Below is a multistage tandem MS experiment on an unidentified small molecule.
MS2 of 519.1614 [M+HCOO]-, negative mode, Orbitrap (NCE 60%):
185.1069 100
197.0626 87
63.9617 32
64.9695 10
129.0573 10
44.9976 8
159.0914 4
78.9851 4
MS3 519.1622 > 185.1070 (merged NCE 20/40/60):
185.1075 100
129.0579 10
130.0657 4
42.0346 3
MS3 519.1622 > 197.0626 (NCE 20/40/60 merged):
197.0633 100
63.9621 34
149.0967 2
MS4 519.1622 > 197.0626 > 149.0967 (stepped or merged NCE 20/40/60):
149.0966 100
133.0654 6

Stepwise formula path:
C25H31N2O6S2- -(C13H18O6S2)-> C12H13N2-
Write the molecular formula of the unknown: C24H30N2O4S2. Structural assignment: CC(C)(C)c1ccc(S(=O)(=O)C2CS(=O)(=O)CC2NCCc2c[nH]c3ccccc23)cc1.
